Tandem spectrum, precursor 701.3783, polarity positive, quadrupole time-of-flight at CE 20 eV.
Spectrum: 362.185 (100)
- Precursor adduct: [2M+Na]+
- If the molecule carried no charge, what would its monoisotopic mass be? 339.1947
- Provide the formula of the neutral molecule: C20H25N3O2
- Which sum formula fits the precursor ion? C40H50N6NaO4+
- Which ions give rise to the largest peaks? 362.185 C20H25N3NaO2+
- What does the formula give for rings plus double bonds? 10
